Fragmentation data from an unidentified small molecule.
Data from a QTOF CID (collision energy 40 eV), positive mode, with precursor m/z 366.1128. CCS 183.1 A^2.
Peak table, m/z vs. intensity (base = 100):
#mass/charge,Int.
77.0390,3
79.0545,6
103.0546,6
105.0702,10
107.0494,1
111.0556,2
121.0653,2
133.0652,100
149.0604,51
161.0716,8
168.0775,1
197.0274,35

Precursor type [M+H]+; M(neutral) = 366.1128 - 1.0073 = 365.1055 Da.
Of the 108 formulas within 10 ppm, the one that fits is C16H19N3O5S (+2.7 ppm, RDBE 9).
Fragment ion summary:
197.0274 C9H9O3S+, loss of C7H11N3O2
133.0652 C9H9O+, loss of C7H11N3O4S
105.0702 C8H9+, loss of C8H11N3O5S
103.0546 C8H7+, loss of C8H13N3O5S
79.0545 C6H7+, loss of C10H13N3O5S
77.0390 C6H5+, loss of C10H15N3O5S; phenyl
Substructures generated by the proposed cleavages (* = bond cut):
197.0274 *S(=O)(=O)c1ccc2c(c1)CC(C)O2
133.0652 *c1ccc2c(c1)CC(C)O2
Spectrum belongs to 2-(5-methyl-1,3,4-oxadiazol-2-yl)-4-[(2-methyl-2,3-dihydro-1-benzofuran-5-yl)sulfonyl]morpholine (C16H19N3O5S); structure given as Cc1nnc(C2CN(S(=O)(=O)c3ccc4c(c3)CC(C)O4)CCO2)o1.
